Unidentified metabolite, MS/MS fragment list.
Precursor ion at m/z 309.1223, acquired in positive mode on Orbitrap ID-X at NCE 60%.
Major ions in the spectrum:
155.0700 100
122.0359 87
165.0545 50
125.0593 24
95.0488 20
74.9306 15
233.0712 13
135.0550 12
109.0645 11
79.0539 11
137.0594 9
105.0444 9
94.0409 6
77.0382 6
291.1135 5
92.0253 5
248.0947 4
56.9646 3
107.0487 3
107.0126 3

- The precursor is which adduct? [M+H]+
- neutral_monoisotopic_mass: 308.1161
- Fragmentation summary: 233.0712 C15H9N2O+, 165.0545 C9H9O3+, 125.0593 C7H9O2+, 122.0359 C7H6O2+, 95.0488 C6H7O+
- Note: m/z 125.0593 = C7H9O2+
- Which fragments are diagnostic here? 77.0382 = phenyl
- Elemental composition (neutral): C18H16N2O3
- Double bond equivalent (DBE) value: 12
- Contained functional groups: amide, methoxy, benzene ring, pyridine
- Compound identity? 3,5-dimethoxy-N-(8-quinolinyl)benzamide
- SMILES: COc1cc(OC)cc(C(=O)Nc2cccc3cccnc23)c1
